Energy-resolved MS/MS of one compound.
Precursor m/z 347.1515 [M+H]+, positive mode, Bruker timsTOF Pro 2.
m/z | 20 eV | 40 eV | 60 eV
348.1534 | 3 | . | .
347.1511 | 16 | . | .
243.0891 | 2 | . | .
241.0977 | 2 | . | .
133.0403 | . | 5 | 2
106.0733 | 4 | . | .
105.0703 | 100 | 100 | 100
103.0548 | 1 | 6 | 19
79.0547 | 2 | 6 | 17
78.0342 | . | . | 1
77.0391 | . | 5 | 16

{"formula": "C20H18N4O2", "name": "4-cyano-1-methyl-N-{1-[(4-methylphenyl)methyl]-2-oxo-1,2-dihydropyridin-3-yl}-1H-pyrrole-2-carboxamide", "smiles": "Cc1ccc(Cn2cccc(NC(=O)c3cc(C#N)cn3C)c2=O)cc1"}
